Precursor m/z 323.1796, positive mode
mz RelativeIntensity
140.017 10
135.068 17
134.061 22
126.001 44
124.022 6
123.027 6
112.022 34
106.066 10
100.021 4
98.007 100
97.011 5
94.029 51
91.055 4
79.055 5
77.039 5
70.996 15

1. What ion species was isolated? [M+H]+
2. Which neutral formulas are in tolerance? C17H26N2O2S (+2.6 ppm), C15H28FO4P (+4.3 ppm), C10H23FN8OS (+7.3 ppm), C14H22N6O3 (-9.4 ppm); 29 CHNOPSFCl formulas within 10 ppm
3. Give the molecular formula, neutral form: C17H26N2O2S
4. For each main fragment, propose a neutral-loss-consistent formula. 140.017 C6H6NOS+, 126.001 C5H4NOS+, 124.022 C6H6NS+, 123.027 C7H7S+, 112.022 C5H6NS+, 106.066 C7H8N+, 98.007 C4H4NS+, 79.055 C6H7+
5. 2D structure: CCOC1CC2(CCN(Cc3cnc(C4CCCO4)s3)C2)C1
6. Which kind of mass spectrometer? Bruker timsTOF Pro 2
7. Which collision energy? 60 eV
8. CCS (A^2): 184.5
